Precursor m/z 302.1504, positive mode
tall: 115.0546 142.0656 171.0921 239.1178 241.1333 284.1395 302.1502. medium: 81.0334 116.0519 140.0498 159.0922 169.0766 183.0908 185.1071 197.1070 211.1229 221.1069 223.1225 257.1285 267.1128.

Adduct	[M+H]+
Formula	C16H19N3O3
Groups	amide; alcohol; benzene ring; pyridine; piperidine
Smiles	NC(=O)C1(O)CCCN(c2nc3ccccc3cc2CO)C1
Instrument	Bruker timsTOF Pro 2
Collision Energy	stepped 20/40/60 eV
Ccs	166.4
